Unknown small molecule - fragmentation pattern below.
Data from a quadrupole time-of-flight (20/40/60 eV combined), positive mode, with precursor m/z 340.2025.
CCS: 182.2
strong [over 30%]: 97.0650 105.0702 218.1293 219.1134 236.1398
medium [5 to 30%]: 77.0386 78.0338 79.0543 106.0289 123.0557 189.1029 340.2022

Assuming [M+H]+, subtracting the adduct gives 340.2025 - 1.0073 = 339.1952 Da for the neutral.
Got 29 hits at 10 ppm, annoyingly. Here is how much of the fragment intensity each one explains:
C20H25N3O2 +1.6 ppm, 100%
C17H26FN3O3 -1.8 ppm, 100%
C18H30NO3P -3.3 ppm, 55%
C13H22FN9O +6.2 ppm, 71%
C17H29N3O2S -8.3 ppm, 100%
Equal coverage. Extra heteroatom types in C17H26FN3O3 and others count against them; C20H25N3O2 stands (+1.6 ppm, RDBE 10).
Subformula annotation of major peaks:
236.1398 C12H18N3O2+, loss of C8H8
219.1134 C12H15N2O2+, loss of C8H11N
218.1293 C12H16N3O+, loss of C8H10O
189.1029 C11H13N2O+, loss of C9H13NO
123.0557 C6H7N2O+, loss of C14H19NO
106.0289 C6H4NO+, loss of C14H22N2O
105.0702 C8H9+, loss of C12H17N3O2
97.0650 C6H9O+, loss of C14H17N3O
78.0338 C5H4N+, loss of C15H22N2O2
Cleaved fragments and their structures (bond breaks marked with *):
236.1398 *NC1(CNC(=O)c2ccccn2)CCOCC1
219.1134 *C1(CNC(=O)c2ccccn2)CCOCC1
123.0557 *NC(=O)c1ccccn1
106.0289 *C(=O)c1ccccn1
Annotated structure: N-({4-[(1-phenylethyl)amino]oxan-4-yl}methyl)pyridine-2-carboxamide (C20H25N3O2), CC(NC1(CNC(=O)c2ccccn2)CCOCC1)c1ccccc1
